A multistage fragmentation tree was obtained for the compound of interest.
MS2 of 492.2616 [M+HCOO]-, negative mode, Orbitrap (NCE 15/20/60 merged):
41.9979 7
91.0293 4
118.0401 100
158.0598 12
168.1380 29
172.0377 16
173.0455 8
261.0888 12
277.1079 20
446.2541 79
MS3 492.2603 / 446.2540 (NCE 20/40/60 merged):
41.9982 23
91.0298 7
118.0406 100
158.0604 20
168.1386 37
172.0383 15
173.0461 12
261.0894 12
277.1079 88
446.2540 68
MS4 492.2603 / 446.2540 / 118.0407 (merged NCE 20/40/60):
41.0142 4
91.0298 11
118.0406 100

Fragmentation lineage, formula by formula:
C27H34N5O4-, minus CH2O2 gives C26H32N5O2-, minus C20H28N2O2 gives C6H4N3-
Q: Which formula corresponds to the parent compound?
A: C26H33N5O2
Q: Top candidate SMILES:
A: c1(CNC(=O)C(Cc2ccccc2)NC(=O)C2CCC(C(C)C)CC2)nnc2ccccn12
